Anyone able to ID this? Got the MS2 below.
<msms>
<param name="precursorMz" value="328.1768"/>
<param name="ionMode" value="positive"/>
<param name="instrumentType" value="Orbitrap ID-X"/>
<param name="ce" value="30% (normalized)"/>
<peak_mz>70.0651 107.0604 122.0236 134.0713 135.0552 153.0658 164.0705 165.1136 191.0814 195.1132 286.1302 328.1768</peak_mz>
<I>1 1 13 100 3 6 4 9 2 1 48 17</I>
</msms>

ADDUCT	[M+H]+
NEUTRAL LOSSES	C3H6 (propene) to 286.1302
FORMULA	C17H21N5O2
SMILES	CC(C)Oc1ccc(C(=O)N(C)C2CN(c3cnccn3)C2)cn1
